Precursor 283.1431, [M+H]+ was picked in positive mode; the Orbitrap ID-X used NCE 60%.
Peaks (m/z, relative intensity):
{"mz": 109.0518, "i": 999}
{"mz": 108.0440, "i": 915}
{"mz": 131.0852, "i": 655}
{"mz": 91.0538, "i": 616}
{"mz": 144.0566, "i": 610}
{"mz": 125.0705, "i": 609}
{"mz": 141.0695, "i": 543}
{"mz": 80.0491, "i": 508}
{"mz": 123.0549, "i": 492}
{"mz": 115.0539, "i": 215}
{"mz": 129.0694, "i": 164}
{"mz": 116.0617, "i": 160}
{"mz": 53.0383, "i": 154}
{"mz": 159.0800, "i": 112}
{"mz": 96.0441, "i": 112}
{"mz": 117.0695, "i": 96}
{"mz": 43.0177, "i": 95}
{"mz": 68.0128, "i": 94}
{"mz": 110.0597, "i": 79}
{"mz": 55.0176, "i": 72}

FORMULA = C17H18N2O2
SMILES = CC1(c2ccccc2)CC1C(=O)NCc1cncc(O)c1
